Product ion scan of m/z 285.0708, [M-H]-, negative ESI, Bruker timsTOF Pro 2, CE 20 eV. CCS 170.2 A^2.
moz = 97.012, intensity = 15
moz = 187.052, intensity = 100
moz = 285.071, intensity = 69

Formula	C15H14N2O2S
Groups	amide; lactam; benzene ring; thiophene
Smiles	Cc1ccsc1C(=O)Nc1ccc2c(c1)CCC(=O)N2
